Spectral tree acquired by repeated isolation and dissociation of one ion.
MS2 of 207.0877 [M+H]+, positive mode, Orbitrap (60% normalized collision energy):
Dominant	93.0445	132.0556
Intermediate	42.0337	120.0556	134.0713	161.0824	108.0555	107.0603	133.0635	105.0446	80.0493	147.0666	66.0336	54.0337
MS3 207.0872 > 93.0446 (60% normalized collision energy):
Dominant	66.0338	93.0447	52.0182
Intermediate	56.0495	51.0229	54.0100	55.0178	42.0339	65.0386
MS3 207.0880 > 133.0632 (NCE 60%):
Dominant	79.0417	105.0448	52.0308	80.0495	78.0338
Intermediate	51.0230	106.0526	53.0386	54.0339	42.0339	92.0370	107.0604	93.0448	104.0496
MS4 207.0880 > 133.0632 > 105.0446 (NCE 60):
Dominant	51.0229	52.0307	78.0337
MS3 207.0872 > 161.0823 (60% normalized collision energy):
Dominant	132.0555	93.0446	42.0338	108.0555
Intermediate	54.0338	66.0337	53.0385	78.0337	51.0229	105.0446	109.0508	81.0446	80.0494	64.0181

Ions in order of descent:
C9H11N4O2+ -(C4H6N2O2)-> C5H5N2+
C9H11N4O2+ -(CH2O2)-> C8H9N4+
{"formula": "C9H10N4O2", "smiles": "Cn1cc(-c2ccn(CC(=O)O)n2)cn1"}
